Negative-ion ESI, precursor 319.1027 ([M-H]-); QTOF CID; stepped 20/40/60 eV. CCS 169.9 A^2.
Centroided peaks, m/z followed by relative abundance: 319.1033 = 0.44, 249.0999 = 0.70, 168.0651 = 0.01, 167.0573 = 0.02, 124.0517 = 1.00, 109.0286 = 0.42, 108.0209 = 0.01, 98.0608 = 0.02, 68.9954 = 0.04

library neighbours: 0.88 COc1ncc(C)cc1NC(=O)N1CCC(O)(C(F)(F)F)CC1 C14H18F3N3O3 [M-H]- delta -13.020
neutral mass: 320.1096
formula: C12H15F3N4O3
smiles: COc1cc(NC(=O)N2CCC(O)(C(F)(F)F)CC2)ncn1
